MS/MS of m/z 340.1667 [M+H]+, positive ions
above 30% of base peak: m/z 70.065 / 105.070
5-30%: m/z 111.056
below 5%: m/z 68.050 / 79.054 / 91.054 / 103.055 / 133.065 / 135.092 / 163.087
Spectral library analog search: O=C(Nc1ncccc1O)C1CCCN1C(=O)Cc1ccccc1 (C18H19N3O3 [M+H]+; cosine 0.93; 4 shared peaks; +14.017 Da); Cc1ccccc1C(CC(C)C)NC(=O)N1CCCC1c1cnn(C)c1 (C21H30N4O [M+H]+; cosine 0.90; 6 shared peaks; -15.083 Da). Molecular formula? C19H21N3O3. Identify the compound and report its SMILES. Cc1ccc(OC2CCN(C(=O)C3Cc4ccccc4CO3)C2)nn1. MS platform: Orbitrap ID-X. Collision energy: 60% (normalized).
